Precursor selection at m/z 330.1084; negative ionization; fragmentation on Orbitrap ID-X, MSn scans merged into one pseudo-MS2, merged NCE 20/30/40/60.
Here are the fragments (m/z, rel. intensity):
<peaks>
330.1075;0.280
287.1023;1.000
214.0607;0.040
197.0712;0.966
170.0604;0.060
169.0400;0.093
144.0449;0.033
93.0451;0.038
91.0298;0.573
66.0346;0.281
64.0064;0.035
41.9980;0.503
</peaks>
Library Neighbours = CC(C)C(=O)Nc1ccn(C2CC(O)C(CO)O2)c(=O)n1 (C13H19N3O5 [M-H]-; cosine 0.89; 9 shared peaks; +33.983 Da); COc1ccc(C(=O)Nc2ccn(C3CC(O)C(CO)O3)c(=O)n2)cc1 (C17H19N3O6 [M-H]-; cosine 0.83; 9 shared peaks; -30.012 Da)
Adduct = [M-H]-
Neutral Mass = 331.1168
Formula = C16H17N3O5
Rdbe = 10
Class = Pyrimidine 2-deoxyribonucleosides
Name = N4-Benzoyl-2'-deoxycytidine
Smiles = O=C(Nc1ccn(C2CC(O)C(CO)O2)c(=O)n1)c1ccccc1
